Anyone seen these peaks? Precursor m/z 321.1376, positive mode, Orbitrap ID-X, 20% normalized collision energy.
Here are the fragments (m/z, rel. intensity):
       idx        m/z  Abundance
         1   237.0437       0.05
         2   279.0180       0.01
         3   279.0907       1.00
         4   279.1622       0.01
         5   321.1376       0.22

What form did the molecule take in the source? [M+H]+
Exact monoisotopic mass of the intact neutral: 320.1307
What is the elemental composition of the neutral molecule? C15H20N4O2S
Which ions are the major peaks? 279.0907 C12H15N4O2S+; 237.0437 C9H9N4O2S+
Structure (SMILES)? CCCSc1n[nH]c(=O)nc1Nc1ccccc1OC(C)C
What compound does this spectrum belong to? 5-(2-isopropoxyanilino)-6-(propylsulfanyl)-1,2,4-triazin-3(2H)-one
